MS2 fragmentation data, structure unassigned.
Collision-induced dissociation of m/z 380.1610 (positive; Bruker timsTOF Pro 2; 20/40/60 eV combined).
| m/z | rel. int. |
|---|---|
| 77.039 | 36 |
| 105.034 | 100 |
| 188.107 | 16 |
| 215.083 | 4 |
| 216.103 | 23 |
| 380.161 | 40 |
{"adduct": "[M+H]+", "formula": "C21H21N3O4", "smiles": "Cn1c(=O)oc2ccc(NC(=O)C3CCN(C(=O)c4ccccc4)CC3)cc21", "name": "1-benzoyl-N-(3-methyl-2-oxo-2,3-dihydro-1,3-benzoxazol-5-yl)piperidine-4-carboxamide"}
